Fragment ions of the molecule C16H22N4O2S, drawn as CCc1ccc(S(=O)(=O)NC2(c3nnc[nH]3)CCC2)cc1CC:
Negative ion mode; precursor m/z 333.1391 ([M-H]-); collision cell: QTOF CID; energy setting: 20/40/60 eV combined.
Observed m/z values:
s (>30%): 212.0753. m (5-30%): 120.0564 148.1131 305.1078 333.1400. w (<5%): 79.9815 93.0208 196.0438 197.0528.
CCS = 177.8
